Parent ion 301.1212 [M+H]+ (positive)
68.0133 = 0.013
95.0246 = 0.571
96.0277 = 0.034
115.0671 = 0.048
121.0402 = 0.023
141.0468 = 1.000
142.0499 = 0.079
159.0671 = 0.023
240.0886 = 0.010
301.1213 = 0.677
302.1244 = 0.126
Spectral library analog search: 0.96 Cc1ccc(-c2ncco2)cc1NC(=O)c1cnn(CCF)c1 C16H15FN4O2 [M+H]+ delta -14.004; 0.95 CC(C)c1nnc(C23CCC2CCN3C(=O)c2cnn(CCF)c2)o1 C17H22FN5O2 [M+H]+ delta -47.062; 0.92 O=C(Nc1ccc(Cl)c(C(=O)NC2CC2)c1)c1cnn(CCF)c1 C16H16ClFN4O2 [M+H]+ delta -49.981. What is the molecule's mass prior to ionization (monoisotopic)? 300.1135. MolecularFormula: C14H13FN6O. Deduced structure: O=C(Nc1ccc(-n2nccn2)cc1)c1cnn(CCF)c1. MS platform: Bruker timsTOF Pro 2. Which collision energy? stepped 20/40/60 eV. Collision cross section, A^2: 173.0.
